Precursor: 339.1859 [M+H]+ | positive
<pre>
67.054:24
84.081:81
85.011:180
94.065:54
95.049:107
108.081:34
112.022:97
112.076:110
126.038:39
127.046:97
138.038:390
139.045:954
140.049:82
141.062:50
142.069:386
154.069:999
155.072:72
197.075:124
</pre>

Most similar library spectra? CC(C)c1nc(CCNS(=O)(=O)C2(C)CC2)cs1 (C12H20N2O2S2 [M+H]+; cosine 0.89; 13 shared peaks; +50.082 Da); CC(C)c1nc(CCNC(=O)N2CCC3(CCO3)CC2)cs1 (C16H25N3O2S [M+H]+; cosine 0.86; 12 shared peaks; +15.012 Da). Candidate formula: C16H26N4O2S. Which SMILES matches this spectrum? CNC(=O)C1CCCC1NC(=O)NCCc1csc(C(C)C)n1. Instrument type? Bruker timsTOF Pro 2. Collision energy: 60 eV. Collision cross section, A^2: 183.5.
